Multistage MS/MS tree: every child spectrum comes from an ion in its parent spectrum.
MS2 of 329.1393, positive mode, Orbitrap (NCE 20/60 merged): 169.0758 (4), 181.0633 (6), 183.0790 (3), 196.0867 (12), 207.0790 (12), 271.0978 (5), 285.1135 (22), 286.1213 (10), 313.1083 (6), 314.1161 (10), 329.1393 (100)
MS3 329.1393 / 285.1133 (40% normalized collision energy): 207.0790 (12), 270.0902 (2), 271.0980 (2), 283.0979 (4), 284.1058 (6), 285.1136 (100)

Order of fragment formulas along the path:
C20H17N4O+, minus C2H4O gives C18H13N4+
adduct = [M+H]+
formula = C20H16N4O
smiles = c1ccc(OC)cc1Nc1cc(C)c(C#N)c2nc3ccccc3n12
